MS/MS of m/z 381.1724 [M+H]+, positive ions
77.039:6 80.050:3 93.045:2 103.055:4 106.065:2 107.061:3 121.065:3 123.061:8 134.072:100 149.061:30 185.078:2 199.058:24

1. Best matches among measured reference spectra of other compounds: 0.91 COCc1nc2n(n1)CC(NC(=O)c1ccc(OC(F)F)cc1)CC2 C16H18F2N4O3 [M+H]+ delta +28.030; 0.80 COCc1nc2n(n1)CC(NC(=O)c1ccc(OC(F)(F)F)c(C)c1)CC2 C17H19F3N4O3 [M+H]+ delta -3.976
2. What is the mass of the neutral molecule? 380.1660
3. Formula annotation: C18H22F2N4O3
4. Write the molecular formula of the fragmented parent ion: C18H23F2N4O3+
5. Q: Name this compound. 4-(difluoromethoxy)-N-[2-(methoxymethyl)-5H,6H,7H,8H-[1,2,4]triazolo[1,5-a]pyridin-6-yl]-3,5-dimethylbenzamide
6. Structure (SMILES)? C(F)(F)Oc1c(C)cc(C(=O)NC2CCc3nc(COC)nn3C2)cc1C
7. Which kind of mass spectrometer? Bruker timsTOF Pro 2
8. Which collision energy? 60 eV
9. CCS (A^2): 196.1
